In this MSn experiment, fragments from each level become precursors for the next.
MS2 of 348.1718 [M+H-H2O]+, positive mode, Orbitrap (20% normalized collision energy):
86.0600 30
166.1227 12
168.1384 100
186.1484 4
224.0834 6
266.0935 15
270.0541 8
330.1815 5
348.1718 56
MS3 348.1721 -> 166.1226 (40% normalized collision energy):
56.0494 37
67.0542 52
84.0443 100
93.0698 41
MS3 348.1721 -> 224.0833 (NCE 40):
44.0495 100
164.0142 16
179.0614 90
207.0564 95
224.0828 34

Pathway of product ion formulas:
C18H23FN3O3+ -(C8H7FN2O2)-> C10H16NO+
C18H23FN3O3+ -(C8H12O)-> C10H11FN3O2+
Q: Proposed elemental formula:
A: C18H24FN3O4
Q: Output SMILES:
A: NC(=O)c1cc(NC(=O)N2CCOCC2C2CCCCC2O)ccc1F
